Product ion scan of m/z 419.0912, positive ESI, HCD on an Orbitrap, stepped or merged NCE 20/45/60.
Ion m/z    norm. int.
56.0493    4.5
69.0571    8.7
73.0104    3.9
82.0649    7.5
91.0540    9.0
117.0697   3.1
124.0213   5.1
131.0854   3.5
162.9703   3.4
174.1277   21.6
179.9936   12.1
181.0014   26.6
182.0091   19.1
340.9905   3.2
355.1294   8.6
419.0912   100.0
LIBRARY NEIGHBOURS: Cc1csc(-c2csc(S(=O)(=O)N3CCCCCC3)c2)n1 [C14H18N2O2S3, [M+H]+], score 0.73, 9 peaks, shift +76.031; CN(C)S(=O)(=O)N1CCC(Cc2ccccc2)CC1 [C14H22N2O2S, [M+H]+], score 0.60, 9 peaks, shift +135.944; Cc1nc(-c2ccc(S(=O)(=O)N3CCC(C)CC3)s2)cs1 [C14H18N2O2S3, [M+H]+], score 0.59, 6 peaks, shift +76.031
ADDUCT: [M+H]+
NEUTRAL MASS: 418.0843
FORMULA: C20H22N2O2S3
FRAGMENTS: 182.0091 C8H8NS2+, 181.0014 C8H7NS2+, 179.9936 C8H6NS2+, 174.1277 C12H16N+, 91.0540 C7H7+
GROUPS: sulfonamide, benzene ring, piperidine, thiophene, thiazole
SMILES: c1(C)csc(-c2csc(S(=O)(=O)N3CCC(Cc4ccccc4)CC3)c2)n1
NAME: 4-BENZYL-1-{[4-(4-METHYL-1,3-THIAZOL-2-YL)THIOPHEN-2-YL]SULFONYL}PIPERIDINE
